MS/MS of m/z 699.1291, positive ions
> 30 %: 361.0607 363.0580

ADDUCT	[2M+Na]+
FORMULA	C15H16Cl2N4O
PRECURSOR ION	C30H32Cl4N8NaO2+
INSTRUMENT	Bruker timsTOF Pro 2
COLLISION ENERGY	40 eV
CCS	235.4
